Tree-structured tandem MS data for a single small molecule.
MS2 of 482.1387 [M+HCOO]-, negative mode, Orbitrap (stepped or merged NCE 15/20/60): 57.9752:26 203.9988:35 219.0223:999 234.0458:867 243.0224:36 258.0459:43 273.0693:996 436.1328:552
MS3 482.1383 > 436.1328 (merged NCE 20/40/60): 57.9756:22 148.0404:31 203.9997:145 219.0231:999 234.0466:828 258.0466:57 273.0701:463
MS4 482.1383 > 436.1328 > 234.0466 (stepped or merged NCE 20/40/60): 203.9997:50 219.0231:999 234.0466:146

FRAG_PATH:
C24H24N3O6S- -(CH2O2)-> C23H22N3O4S-
{"formula": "C23H23N3O4S", "smiles": "CCOc1ccccc1NC(=O)Cc1csc2nc(-c3ccc(OC)c(OC)c3)cn12", "name": "2-[6-(3,4-DIMETHOXYPHENYL)IMIDAZO[2,1-B][1,3]THIAZOL-3-YL]-N-(2-ETHOXYPHENYL)ACETAMIDE"}
